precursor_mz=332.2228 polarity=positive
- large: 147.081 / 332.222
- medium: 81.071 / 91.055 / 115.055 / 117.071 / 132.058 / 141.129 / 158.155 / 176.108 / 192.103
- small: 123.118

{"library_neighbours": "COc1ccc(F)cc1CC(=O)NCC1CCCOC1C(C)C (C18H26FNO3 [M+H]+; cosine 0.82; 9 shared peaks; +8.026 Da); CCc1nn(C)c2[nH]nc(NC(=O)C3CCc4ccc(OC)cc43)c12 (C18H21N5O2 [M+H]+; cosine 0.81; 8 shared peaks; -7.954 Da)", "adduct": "[M+H]+", "candidate_formulas": "C20H29NO3 (+2.4 ppm), C10H27F2N7O3 (+3.6 ppm), C18H26FN5 (-5.1 ppm), C13H26FN7O2 (+7.0 ppm), C18H28F3NO (+9.7 ppm); 13 CHNOPSFCl formulas within 10 ppm", "formula": "C20H29NO3", "smiles": "COc1ccc2c(c1)C(C(=O)NCC1CCCOC1C(C)C)CC2", "instrument": "Bruker timsTOF Pro 2", "collision_energy": "20/40/60 eV combined", "ccs": "180.3"}
